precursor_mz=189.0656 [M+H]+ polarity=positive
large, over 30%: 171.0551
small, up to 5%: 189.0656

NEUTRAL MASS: 188.0586
CANDIDATE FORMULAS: C10H8N2O2 (-1.4 ppm), C7H12ClF3 (+1.9 ppm), C5H9ClN6 (+3.2 ppm)
FORMULA: C10H8N2O2
SMILES: O=C(O)c1ccccc1-n1cccn1
NAME: 2-(1H-pyrazol-1-yl)benzoic acid
INSTRUMENT: Orbitrap ID-X
COLLISION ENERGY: NCE 20%
